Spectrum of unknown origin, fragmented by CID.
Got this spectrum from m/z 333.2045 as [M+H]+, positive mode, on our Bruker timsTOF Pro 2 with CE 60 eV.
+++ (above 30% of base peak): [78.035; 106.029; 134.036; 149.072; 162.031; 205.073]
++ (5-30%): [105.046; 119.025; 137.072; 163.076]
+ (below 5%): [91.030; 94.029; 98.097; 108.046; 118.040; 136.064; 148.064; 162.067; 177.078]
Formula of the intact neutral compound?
C16H24N6O2
What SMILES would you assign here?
CN1CCN(CCNC(=O)c2ccc3n[nH]c(=O)n3c2)CC1(C)C
